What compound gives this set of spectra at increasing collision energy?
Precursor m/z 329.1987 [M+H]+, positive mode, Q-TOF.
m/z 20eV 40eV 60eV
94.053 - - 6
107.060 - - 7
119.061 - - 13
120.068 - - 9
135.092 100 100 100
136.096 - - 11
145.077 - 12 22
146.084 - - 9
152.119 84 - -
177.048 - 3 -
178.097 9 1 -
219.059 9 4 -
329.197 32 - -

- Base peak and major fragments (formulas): 152.119 C8H14N3+; 145.077 C9H9N2+; 135.092 C8H11N2+; 119.061 C7H7N2+
- What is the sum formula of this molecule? C18H24N4O2
- Tentative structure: C1CCCn2cc(CNC(=O)Nc3cccc(OCCC)c3)nc21
- Which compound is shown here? 3-({5H,6H,7H,8H-imidazo[1,2-a]pyridin-2-yl}methyl)-1-(3-propoxyphenyl)urea
